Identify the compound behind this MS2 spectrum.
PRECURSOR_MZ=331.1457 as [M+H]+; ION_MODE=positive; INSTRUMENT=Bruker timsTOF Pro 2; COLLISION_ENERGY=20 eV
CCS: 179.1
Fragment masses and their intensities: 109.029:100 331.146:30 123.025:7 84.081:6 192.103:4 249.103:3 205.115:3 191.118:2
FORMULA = C18H19FN2O3
SMILES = Cc1occc1C(=O)N1CCC(NC(=O)c2ccc(F)cc2)CC1
NAME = 4-fluoro-N-[1-(2-methylfuran-3-carbonyl)piperidin-4-yl]benzamide
